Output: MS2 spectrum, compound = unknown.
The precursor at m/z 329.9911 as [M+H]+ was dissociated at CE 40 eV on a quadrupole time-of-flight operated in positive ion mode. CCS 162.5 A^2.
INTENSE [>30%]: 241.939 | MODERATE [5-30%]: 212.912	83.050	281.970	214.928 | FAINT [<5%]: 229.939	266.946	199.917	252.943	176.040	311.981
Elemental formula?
C11H12BrN3O2S
Top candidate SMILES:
OC1(CNc2ncc3scc(Br)c3n2)CCOC1
